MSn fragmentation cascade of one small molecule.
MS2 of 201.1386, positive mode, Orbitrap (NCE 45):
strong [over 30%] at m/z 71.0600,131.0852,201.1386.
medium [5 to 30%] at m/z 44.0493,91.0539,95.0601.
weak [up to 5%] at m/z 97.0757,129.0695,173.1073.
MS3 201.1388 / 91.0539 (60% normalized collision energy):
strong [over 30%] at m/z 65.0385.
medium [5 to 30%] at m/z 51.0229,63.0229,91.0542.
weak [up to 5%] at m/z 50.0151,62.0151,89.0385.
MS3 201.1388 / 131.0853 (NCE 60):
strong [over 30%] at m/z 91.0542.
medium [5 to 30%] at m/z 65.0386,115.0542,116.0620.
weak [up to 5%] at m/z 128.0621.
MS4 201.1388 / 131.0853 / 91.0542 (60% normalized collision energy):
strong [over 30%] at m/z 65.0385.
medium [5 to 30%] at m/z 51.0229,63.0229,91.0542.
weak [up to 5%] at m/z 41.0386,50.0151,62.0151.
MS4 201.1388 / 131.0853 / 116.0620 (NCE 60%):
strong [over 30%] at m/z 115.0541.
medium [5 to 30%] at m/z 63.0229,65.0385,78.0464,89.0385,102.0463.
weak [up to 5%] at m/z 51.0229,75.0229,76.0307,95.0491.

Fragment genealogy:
C13H17N2+, minus C6H10N2 gives C7H7+
C13H17N2+, minus C3H6N2 gives C10H11+, minus C3H4 gives C7H7+
C13H17N2+, minus C3H6N2 gives C10H11+, minus CH3 gives C9H8+
{"adduct": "[M+H]+", "formula": "C13H16N2", "smiles": "c1ccc2c(c1)CCCC2C1=NCCN1", "name": "Lopac-T-4264"}
